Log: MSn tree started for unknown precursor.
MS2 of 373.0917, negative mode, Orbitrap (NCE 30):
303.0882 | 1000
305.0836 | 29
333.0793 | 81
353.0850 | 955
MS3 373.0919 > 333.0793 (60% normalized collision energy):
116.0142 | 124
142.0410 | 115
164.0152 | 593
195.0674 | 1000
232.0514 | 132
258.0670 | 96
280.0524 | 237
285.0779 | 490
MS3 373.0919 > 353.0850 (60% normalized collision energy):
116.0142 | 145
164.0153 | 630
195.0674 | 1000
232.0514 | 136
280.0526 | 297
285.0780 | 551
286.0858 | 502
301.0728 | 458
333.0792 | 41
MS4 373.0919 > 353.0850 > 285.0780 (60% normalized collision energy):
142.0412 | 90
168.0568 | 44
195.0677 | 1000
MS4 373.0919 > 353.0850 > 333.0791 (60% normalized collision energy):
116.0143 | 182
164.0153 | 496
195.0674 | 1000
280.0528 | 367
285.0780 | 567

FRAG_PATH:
C18H12F3N4O2- -(F2H2)-> C18H10FN4O2-
C18H12F3N4O2- -(FH)-> C18H11F2N4O2- -(CH2F2O)-> C17H9N4O-
C18H12F3N4O2- -(FH)-> C18H11F2N4O2- -(FH)-> C18H10FN4O2-
ADDUCT: [M-H]-
FORMULA: C18H13F3N4O2
SMILES: O=C(Nc1ccc(OC(F)F)cc1F)c1cccc(Nc2ncccn2)c1
